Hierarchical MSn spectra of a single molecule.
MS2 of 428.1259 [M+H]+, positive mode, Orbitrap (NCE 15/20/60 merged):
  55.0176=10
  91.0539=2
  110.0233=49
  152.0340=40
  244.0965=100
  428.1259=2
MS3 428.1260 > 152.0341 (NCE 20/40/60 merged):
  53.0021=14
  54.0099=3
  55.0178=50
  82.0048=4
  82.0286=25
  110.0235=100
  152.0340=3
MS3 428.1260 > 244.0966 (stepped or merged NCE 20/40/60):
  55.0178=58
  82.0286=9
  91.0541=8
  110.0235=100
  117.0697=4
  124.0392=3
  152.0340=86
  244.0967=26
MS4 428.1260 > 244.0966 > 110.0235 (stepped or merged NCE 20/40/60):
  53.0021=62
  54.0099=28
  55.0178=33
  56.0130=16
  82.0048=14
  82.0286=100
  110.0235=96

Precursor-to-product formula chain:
C23H23ClNO5+ -(C16H17ClO2)-> C7H6NO3+
C23H23ClNO5+ -(C9H9ClO2)-> C14H14NO3+ -(C9H10O)-> C5H4NO2+
Suggest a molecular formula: C23H22ClNO5
Candidate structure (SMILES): Clc1cccc(C(=O)C(C)OC(=O)CCN2C(=O)C3C4C=CC(C5CC45)C3C2=O)c1
Assigned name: 1-(3-chlorophenyl)-1-oxopropan-2-yl 3-(1,3-dioxooctahydro-4,6-ethenocyclopropa[f]isoindol-2(1H)-yl)propanoate
